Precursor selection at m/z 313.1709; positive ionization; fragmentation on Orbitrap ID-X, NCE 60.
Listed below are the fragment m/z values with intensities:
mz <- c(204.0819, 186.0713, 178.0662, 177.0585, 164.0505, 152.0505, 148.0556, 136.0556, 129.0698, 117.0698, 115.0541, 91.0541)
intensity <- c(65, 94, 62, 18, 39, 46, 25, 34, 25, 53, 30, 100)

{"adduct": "[M+H]+", "formula": "C19H21FN2O", "smiles": "NC(=O)c1c(F)cccc1N1CCC(Cc2ccccc2)CC1"}
